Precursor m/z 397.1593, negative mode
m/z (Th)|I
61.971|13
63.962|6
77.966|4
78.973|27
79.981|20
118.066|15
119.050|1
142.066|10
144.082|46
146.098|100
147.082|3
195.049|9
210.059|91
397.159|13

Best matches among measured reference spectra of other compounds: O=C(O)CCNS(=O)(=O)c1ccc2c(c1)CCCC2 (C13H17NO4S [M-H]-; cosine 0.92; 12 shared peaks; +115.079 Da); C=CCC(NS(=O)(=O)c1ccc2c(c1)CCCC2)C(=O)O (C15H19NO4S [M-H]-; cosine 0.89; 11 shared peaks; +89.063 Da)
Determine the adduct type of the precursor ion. [M-H]-
Give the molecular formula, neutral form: C22H26N2O3S
Major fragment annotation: 210.059 C10H12NO2S-, 146.098 C10H12N-, 144.082 C10H10N-, 79.981 H2NO2S-, 78.973 HNO2S-
Notes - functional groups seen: lactam, sulfonamide, benzene ring
Connectivity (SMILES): c1cc2c(cc1S(=O)(=O)NCC1CC(=O)N(c3ccc(C)cc3)C1)CCCC2
Instrument: Orbitrap ID-X, MSn scans merged into one pseudo-MS2
CE: NCE 20/40/45/60 merged
